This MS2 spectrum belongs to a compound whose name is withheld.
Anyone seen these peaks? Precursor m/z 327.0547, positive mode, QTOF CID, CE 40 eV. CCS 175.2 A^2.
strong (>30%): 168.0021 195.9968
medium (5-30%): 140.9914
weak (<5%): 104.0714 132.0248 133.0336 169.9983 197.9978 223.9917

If [M+H]+ is correct, the neutral compound is 327.0547 - 1.0073 = 326.0474 Da.
10 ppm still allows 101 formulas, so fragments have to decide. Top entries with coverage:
C14H12ClFN2O4 +1.4 ppm, 100%
C13H12FN2O5P +2.0 ppm, 100%
C9H11N8O2PS +3.4 ppm, 100%
While C14H12ClFN2O4 and C13H12FN2O5P explain an equal share of the peaks, the assignment goes to C14H12ClFN2O4 (+1.4 ppm, RDBE 9).
Fragments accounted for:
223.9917 C10H4ClFNO2+, loss of C4H9NO2
195.9968 C9H4ClFNO+, loss of C5H9NO3
168.0021 C8H4ClFN+, loss of C6H9NO4
Likely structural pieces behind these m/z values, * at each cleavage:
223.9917 *C(=O)c1cc(-c2cccc(Cl)c2F)no1
195.9968 *c1cc(-c2cccc(Cl)c2F)no1
Our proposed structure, O=C(c1cc(-c2cccc(Cl)c2F)no1)N1CC(O)C(O)C1, matches the formula C14H12ClFN2O4.
